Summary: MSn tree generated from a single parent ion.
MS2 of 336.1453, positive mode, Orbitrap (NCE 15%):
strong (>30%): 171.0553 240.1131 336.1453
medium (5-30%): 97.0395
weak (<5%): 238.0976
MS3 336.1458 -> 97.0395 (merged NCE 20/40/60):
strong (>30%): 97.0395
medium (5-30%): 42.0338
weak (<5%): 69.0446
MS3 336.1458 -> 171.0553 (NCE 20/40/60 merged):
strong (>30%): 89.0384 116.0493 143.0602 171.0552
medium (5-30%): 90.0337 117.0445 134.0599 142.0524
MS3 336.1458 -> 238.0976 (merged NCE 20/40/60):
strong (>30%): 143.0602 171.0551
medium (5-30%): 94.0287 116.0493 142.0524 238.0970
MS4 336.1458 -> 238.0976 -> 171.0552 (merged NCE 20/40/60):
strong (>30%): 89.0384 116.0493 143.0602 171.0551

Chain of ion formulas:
C18H18N5O2+ -(C14H13N3O)-> C4H5N2O+
C18H18N5O2+ -(C8H11N3O)-> C10H7N2O+
C18H18N5O2+ -(C4H6N2O)-> C14H12N3O+ -(C4H5N)-> C10H7N2O+
ADDUCT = [M+H]+
FORMULA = C18H17N5O2
SMILES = O=C(c1cccc(-n2cccn2)c1)N1CCC(Oc2ncccn2)C1
